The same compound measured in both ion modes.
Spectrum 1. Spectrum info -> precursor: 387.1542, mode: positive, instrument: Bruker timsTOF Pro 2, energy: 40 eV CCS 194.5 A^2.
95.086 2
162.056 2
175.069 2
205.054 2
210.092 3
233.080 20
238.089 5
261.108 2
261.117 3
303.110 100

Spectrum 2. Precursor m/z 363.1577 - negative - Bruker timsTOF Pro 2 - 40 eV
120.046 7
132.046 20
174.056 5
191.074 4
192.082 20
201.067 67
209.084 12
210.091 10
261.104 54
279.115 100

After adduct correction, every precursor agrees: 364.1650 from 387.1542 as [M+Na]+, 364.1650 from 363.1577 as [M-H]-.
Question: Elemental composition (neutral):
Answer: C19H20N6O2
Question: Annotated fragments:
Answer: from the [M-H]- precursor, 279.115 C17H15N2O2-; 261.104 C17H13N2O-; 201.067 C11H9N2O2-; 192.082 C14H10N-; 132.046 C8H6NO-
Question: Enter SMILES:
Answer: Cc1ccc(C(=O)NC(C)c2nnnn2C)cc1NC(=O)c1ccccc1
